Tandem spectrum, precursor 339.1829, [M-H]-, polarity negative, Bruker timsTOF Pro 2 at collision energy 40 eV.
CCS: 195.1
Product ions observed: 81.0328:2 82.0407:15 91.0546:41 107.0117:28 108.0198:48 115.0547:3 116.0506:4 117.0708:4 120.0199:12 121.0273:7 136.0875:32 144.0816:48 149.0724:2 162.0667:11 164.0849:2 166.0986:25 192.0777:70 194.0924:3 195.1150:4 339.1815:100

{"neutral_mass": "340.1899", "formula": "C19H24N4O2", "smiles": "O=C(Nc1ccnn1CC1CCOC1)N1CCCc2ccccc2C1"}
